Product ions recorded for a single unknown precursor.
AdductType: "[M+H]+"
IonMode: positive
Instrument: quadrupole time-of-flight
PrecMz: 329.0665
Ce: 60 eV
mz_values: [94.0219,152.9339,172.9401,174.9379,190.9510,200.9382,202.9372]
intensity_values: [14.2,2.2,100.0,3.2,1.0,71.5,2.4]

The [M+H]+ assignment implies a neutral mass of 329.0665 - 1.0073 = 328.0592 Da.
Allowing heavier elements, C14H18BrFN2O fits at +1.7 ppm (RDBE 6).
Explained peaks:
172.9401 C6H3BrF+, loss of C8H16N2O
94.0219 C6H3F+, loss of C8H16BrN2O
Annotation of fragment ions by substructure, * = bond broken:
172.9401 *c1ccc(Br)c(F)c1
94.0219 *c1ccc(*)c(F)c1
This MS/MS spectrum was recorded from Brc1ccc(C(=O)N2CCCC(C(C)N)C2)cc1F, which has the formula C14H18BrFN2O.
